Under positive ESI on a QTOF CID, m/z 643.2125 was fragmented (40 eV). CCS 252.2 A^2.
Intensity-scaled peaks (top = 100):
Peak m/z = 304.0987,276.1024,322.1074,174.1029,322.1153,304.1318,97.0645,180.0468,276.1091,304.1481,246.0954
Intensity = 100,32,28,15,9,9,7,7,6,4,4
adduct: [2M+H]+
formula: C16H16FNO5
precursor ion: C32H33F2N2O10+
smiles: O=C(NCC1(C(=O)O)CCOCC1)c1cc2cc(F)ccc2o1
